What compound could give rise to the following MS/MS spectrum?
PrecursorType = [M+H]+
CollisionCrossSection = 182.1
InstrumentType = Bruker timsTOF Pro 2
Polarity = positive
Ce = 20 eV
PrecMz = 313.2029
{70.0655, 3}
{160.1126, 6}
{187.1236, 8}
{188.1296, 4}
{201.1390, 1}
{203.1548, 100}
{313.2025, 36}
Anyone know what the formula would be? C18H24N4O. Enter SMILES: Cc1cccc(N2CCN(Cc3noc(C4CC4)n3)CC2)c1C.
